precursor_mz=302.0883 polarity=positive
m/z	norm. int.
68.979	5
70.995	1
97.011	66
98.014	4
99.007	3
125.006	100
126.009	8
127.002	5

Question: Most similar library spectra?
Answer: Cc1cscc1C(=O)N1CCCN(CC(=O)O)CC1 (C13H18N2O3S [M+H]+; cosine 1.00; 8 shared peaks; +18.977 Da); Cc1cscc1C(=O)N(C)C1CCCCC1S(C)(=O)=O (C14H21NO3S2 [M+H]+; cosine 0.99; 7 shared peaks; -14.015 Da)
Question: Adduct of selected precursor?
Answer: [M+H]+
Question: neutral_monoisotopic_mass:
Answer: 301.0806
Question: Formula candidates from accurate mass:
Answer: C11H13F2N5OS (+0.5 ppm), C13H19NO3S2 (+1.3 ppm), C13H17ClFN3S (-1.8 ppm), C8H20ClN5OS2 (+4.1 ppm); 41 CHNOPSFCl formulas within 10 ppm
Question: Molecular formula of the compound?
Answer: C13H19NO3S2
Question: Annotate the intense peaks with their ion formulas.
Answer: 125.006 C6H5OS+, 97.011 C5H5S+
Question: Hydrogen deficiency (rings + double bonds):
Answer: 5
Question: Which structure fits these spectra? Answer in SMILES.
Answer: Cc1cscc1C(=O)N(C)C1CCCC1S(C)(=O)=O
Question: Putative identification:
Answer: N-(2-methanesulfonylcyclopentyl)-N,4-dimethylthiophene-3-carboxamide
Question: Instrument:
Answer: Bruker timsTOF Pro 2
Question: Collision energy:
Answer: 60 eV
Question: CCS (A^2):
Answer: 160.2
